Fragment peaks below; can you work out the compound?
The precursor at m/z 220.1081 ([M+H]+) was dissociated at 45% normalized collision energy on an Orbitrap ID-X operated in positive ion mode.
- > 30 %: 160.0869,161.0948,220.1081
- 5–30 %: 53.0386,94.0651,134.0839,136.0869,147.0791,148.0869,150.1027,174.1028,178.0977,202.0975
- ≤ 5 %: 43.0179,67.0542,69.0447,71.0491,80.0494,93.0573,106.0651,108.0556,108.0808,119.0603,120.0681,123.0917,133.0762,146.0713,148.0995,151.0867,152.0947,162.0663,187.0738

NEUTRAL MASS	219.1008
PRECURSOR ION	C11H14N3O2+
FRAGMENTS	202.0975 C11H12N3O+, 178.0977 C9H12N3O+, 161.0948 C9H11N3+, 160.0869 C9H10N3+, 147.0791 C8H9N3+
NEUTRAL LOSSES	H2O (water) to 202.0975, C2H4O2 (acetic acid) to 160.0869
FORMULA	C11H13N3O2
GROUPS	carboxylic acid; pyrazole; pyrimidine
SMILES	Cc1nc2ccnn2c(C)c1CCC(=O)O
